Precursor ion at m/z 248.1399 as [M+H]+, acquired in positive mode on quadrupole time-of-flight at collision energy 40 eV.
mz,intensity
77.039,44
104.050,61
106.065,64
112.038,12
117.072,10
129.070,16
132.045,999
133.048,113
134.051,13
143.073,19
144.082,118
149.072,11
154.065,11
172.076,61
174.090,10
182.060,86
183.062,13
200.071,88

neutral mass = 247.1321
precursor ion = C13H18N3O2+
diagnostic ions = 77.039 = phenyl
formula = C13H17N3O2
rdbe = 7
smiles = CNCc1cccc(NC(=O)C2(C(N)=O)CC2)c1
name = N'1-{3-[(methylamino)methyl]phenyl}cyclopropane-1,1-dicarboxamide
